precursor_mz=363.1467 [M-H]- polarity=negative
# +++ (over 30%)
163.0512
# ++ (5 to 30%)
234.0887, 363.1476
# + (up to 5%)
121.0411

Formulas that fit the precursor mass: C20H20N4O3 (+1.2 ppm), C20H28O2S2 (+2.5 ppm), C14H28ClF3N2OS (-6.4 ppm), C9H26Cl2N8O3 (+9.6 ppm); 84 CHNOPSFCl formulas within 10 ppm. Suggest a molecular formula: C20H20N4O3. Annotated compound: 3-ethyl-3-[(1H-indol-5-yl)methyl]-1-(3-oxo-3,4-dihydro-2H-1,4-benzoxazin-7-yl)urea. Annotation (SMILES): CCN(Cc1ccc2[nH]ccc2c1)C(=O)Nc1ccc2c(c1)OCC(=O)N2. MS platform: Bruker timsTOF Pro 2. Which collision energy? 20 eV. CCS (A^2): 191.2.
